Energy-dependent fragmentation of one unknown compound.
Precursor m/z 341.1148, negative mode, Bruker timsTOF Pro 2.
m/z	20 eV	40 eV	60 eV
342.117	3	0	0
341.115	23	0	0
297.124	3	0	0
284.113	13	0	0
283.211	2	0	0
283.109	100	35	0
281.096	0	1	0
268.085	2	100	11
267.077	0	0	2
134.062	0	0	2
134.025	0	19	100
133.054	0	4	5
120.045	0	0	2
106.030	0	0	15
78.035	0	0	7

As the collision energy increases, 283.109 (C16H15N2O3-) gives way to 134.025 (C7H4NO2-) as the dominant ion.
Q: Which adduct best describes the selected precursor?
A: [M-H]-
Q: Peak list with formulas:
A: 283.109 C16H15N2O3-; 268.085 C15H12N2O3-; 134.025 C7H4NO2-; 106.030 C6H4NO-
Q: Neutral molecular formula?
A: C18H18N2O5
Q: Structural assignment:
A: CN(C(=O)c1cc(C2CC2)[nH]c(=O)c1)c1ccc(OCC(=O)O)cc1
